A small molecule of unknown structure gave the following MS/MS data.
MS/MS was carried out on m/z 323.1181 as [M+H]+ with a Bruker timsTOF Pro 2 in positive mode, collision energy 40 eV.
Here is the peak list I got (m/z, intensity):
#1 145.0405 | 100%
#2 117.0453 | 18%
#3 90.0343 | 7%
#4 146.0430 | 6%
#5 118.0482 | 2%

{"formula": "C14H18N4O3S", "groups": "amide, sulfonamide, benzene ring, pyrrolidine, pyrazole", "smiles": "S(=O)(=O)(NCC)C1CCN(C(=O)c2cccc3cn[nH]c23)C1", "name": "N-ethyl-1-(1H-indazole-7-carbonyl)pyrrolidine-3-sulfonamide"}
